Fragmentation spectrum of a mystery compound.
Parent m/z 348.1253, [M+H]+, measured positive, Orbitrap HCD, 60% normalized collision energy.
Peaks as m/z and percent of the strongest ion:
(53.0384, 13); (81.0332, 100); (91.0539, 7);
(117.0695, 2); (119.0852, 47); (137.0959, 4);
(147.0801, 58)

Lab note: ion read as [M+H]+, so M = 348.1253 - 1.0073 = 347.1180 Da.
Formula: C18H21NO4S, -3.2 ppm, RDBE 9 (one of 36 candidates at 5 ppm).
The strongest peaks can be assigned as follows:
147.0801 C10H11O+, loss of C8H11NO3S
119.0852 C9H11+, loss of C9H11NO4S
81.0332 C5H5O+, loss of C13H17NO3S
53.0384 C4H5+, loss of C14H17NO4S
Likely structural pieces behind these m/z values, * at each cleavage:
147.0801 *C(=O)c1c(C)cc(C)cc1C
119.0852 *c1c(C)cc(C)cc1C
81.0332 *Cc1ccco1
Result: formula C18H21NO4S, SMILES c1c(C)cc(C)c(C(=O)N2CC(S(=O)(=O)Cc3ccco3)C2)c1C
